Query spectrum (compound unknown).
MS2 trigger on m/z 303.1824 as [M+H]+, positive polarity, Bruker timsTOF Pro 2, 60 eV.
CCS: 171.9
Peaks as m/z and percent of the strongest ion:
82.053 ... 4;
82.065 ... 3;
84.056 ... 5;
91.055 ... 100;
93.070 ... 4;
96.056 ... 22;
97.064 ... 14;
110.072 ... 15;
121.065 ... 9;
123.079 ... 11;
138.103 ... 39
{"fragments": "138.103 C7H12N3+; 123.079 C8H11O+; 121.065 C8H9O+; 97.064 C6H9O+; 96.056 C4H6N3+; 93.070 C7H9+; 91.055 C7H7+; 84.056 C3H6N3+", "formula": "C16H22N4O2", "name": "2-(2-methoxyphenyl)-N-[2-methyl-1-(5-methyl-4H-1,2,4-triazol-3-yl)propyl]acetamide", "smiles": "COc1ccccc1CC(=O)NC(c1nnc(C)[nH]1)C(C)C"}
